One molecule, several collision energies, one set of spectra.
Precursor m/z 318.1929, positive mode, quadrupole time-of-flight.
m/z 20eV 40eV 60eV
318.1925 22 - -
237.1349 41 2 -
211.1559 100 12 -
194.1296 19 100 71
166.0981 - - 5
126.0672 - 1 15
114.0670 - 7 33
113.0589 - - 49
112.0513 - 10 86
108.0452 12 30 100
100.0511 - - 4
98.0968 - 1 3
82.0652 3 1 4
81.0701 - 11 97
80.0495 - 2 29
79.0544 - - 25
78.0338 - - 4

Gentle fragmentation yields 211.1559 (C10H19N4O+) as the main ion, while stronger fragmentation makes 108.0452 (C6H6NO+) the main ion.
Ion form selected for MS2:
[M+H]+
What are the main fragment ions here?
237.1349 C11H17N4O2+; 211.1559 C10H19N4O+; 194.1296 C10H16N3O+; 126.0672 C5H8N3O+; 114.0670 C4H8N3O+; 112.0513 C4H6N3O+; 108.0452 C6H6NO+; 81.0701 C6H9+
Q: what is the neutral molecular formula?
C16H23N5O2
Structure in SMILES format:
C(c1n[nH]c(=O)n1C)C1CCCCC1NC(=O)c1[nH]ccc1C
